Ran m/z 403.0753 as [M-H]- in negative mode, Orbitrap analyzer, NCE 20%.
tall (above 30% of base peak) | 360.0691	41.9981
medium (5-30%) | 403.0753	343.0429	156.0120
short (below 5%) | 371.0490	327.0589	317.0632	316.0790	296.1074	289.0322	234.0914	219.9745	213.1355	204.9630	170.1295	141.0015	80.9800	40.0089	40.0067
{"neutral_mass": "404.0824", "precursor_ion": "C14H19N4O6S2-", "fragments": "360.0691 C13H18N3O5S2-; 343.0429 C13H15N2O5S2-; 316.0790 C12H18N3O3S2-; 204.9630 C6H5O4S2-; 156.0120 C6H6NO2S-; 80.9800 C4HS-; 41.9981 CNO-", "neutral_losses": "CHNO (isocyanic acid) to 360.0691", "diagnostic_ions": "41.9981 = cyanate", "formula": "C14H20N4O6S2", "rdbe": "7", "groups": "ester; amide; methoxy; tertiary amine; sulfonamide; urea; piperazine", "smiles": "COC(=O)c1csc(S(=O)(=O)N2CCN(C(C)C(=O)NC(N)=O)CC2)c1"}
